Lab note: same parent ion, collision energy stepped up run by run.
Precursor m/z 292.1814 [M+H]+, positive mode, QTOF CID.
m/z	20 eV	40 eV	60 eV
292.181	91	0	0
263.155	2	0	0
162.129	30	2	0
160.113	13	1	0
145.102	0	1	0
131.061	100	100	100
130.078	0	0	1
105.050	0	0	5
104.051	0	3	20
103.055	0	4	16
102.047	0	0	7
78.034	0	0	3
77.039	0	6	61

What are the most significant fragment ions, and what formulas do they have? 162.129 C11H16N+, 160.113 C11H14N+, 131.061 C8H7N2+, 103.055 C8H7+, 77.039 C6H5+. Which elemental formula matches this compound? C19H21N3. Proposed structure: Cc1ccccc1C1CCN(Cc2ccc3cn[nH]c3c2)C1.
